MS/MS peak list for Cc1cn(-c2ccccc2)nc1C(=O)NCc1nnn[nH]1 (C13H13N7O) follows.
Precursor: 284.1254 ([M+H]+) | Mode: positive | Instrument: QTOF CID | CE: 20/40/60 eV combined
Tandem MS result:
77.039  0.08 <C6H5+> | 104.050  0.03 | 117.058  0.04 | 128.051  0.05 <C9H6N+> | 130.066  0.06 | 142.053  0.08 <C9H6N2+> | 184.087  0.03 <C11H10N3+> | 185.072  1.00 <C11H9N2O+>
